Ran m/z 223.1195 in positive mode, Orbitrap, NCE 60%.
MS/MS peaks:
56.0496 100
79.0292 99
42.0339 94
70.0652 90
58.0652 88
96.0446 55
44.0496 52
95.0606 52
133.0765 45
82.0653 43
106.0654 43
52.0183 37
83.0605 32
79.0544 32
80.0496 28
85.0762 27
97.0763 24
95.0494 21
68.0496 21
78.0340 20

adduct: [M+H]+
neutral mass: 222.1117
precursor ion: C10H15N4O2+
fragments: 133.0765 C8H9N2+; 82.0653 C5H8N+; 79.0292 C4H3N2+; 70.0652 C4H8N+; 58.0652 C3H8N+; 56.0496 C3H6N+; 44.0496 C2H6N+; 42.0339 C2H4N+
formula: C10H14N4O2
rdbe: 6
groups: carboxylic acid, tertiary amine, aniline nitrogen, piperazine
smiles: CN1CCN(c2ccc(C(=O)O)nn2)CC1
